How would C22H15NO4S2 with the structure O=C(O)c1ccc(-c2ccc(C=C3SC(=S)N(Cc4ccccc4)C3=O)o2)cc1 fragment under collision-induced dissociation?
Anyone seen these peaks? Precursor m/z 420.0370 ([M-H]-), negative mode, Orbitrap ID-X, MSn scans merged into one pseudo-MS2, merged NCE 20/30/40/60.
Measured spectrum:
strong (>30%): 57.975 [CNS-] 284.991 [C14H7NO2S2-] 376.046 [C21H14NO2S2-]
medium (5-30%): 139.055 [C11H7-] 200.983 201.001 201.991 227.017 [C13H7O2S-] 228.978 229.986 420.036 [C22H14NO4S2-]
weak (<5%): 56.980 [C2HS-] 84.975 [C3HOS-] 93.988 [C5H2S-] 167.050 [C12H7O-] 170.020 [C11H6S-] 173.006 [C10H5OS-] 183.027 [C12H7S-] 202.009
